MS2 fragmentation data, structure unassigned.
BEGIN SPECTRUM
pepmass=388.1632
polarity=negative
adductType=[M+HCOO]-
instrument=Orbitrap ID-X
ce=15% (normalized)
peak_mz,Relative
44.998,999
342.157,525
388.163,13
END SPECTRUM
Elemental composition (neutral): C17H21N5O3
2D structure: CCNc1cc(NCCNC(=O)c2ccc3c(c2)OCO3)nc(C)n1
